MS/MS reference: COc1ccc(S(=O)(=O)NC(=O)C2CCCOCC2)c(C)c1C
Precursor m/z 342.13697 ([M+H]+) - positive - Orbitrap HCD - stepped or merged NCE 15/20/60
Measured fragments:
strong (>30%): 127.07525 81.06968
medium (5-30%): 199.04235 105.06953 79.05392 91.05388 109.06469 99.08036 83.04897 55.05406
weak (<5%): 153.09098 115.05390 107.08530 103.05387 95.04878 123.08013
